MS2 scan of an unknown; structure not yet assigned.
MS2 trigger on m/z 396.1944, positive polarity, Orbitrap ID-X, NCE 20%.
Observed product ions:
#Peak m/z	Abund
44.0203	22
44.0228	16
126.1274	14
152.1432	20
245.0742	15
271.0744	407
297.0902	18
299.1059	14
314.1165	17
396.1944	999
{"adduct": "[M+H]+", "formula": "C22H26ClN5", "smiles": "C1CCCCC1N1CCN(c2nccn3nc(-c4ccc(Cl)cc4)cc23)CC1"}
